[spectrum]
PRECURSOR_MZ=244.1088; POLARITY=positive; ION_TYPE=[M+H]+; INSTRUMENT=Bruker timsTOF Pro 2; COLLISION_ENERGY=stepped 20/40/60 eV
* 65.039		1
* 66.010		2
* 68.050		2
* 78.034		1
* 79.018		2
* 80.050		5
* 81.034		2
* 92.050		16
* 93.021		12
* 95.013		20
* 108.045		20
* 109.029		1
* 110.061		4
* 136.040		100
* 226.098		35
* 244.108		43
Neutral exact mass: 243.1008. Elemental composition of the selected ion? C13H14N3O2+. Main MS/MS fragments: 226.098 C13H12N3O+; 136.040 C7H6NO2+; 110.061 C6H8NO+; 108.045 C6H6NO+; 93.021 C5H3NO+; 92.050 C6H6N+; 80.050 C5H6N+. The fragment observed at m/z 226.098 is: C13H12N3O+. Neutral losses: H2O (water) to 226.098. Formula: C13H13N3O2. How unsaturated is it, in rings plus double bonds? 9. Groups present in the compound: amide, methoxy, pyridine. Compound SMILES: COc1ccc(C(=O)Nc2ncccc2C)cn1.
